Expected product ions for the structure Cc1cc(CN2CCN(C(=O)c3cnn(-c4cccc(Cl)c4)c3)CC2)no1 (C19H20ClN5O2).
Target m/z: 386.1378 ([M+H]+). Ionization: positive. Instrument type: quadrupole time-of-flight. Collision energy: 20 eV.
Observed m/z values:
386.139 999 C19H21ClN5O2+
343.097 71 C17H16ClN4O2+
303.101 195 C15H16ClN4O+
248.059 65 C12H11ClN3O+
208.109 59 C10H14N3O2+
205.017 739 C10H6ClN2O+
180.113 79 C9H14N3O+
99.092 21 C5H11N2+
CCS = 204.1
